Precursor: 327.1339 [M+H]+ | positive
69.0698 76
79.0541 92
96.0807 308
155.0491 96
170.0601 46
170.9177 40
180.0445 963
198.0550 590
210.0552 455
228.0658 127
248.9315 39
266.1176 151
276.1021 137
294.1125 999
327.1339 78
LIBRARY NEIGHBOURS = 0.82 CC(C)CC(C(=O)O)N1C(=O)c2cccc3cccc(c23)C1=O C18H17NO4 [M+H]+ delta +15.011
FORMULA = C18H18N2O4
CLASS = Isoquinolones and derivatives
GROUPS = amide; imide; benzene ring
SMILES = O=C(CCCCCN1C(=O)c2cccc3cccc(c23)C1=O)NO
NAME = scriptaid
INSTRUMENT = Orbitrap ID-X
COLLISION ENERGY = stepped or merged NCE 15/20/60
